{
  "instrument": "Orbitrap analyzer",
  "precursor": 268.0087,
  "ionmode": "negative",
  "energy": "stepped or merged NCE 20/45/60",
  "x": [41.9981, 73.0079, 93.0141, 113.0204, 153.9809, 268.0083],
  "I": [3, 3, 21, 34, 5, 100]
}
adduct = [M-H]-
formula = C11H6ClF2N3O
fragments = 153.9809 C5HClN3O-; 113.0204 C6H3F2-; 93.0141 C6H2F-; 41.9981 CNO-
groups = amide, benzene ring, pyrimidine, aryl fluoride, aryl chloride
smiles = O=C(Nc1cnc(Cl)nc1)c1ccc(F)c(F)c1
